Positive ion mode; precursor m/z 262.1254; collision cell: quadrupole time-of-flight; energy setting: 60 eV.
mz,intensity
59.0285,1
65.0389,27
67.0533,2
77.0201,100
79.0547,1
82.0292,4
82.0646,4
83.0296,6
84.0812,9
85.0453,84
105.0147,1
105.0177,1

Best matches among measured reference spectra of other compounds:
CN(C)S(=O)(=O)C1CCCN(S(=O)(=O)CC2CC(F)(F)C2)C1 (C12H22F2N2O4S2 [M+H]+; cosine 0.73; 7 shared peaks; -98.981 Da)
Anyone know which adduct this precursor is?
[M+H]+
Formulas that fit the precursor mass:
C12H17F2NO3 (+1.8 ppm), C8H16FN7S (+3.6 ppm), C12H20FNO2S (-6.7 ppm), C10H17ClFN5 (+9.5 ppm); 11 CHNOPSFCl formulas within 10 ppm
What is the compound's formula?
C12H17F2NO3
Assigned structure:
O=C(O)C1CCCN(C(=O)C2(C(F)F)CCC2)C1
Library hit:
1-[1-(difluoromethyl)cyclobutanecarbonyl]piperidine-3-carboxylic acid
